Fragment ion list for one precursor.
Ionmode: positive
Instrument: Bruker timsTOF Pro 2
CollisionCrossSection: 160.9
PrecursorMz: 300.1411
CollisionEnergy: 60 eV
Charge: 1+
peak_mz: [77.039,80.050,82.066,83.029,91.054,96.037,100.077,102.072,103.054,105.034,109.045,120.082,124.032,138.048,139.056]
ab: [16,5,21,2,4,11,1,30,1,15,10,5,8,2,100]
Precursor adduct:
[M+H]+
Determine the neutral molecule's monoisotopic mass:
299.1333
Which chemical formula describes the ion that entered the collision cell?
C15H20F2NO3+
Interpreted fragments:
139.056 C8H8FO+, 124.032 C7H5FO+, 105.034 C7H5O+, 102.072 C5H9FN+, 96.037 C6H5F+, 82.066 C5H8N+, 80.050 C5H6N+, 77.039 C6H5+
m/z 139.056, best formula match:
C8H8FO+
Loss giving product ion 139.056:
C7H12FNO2
Are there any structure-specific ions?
91.054 = benzyl/tropylium; 77.039 = phenyl
Deduce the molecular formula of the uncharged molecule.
C15H19F2NO3
Hydrogen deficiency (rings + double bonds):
6
Groups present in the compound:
amide, alcohol, methoxy, benzene ring, pyrrolidine, aryl fluoride
Name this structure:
1-[(2S,4S)-4-fluoro-2-(hydroxymethyl)pyrrolidin-1-yl]-3-(3-fluoro-4-methoxyphenyl)propan-1-one
Top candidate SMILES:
COc1ccc(CCC(=O)N2CC(F)CC2CO)cc1F
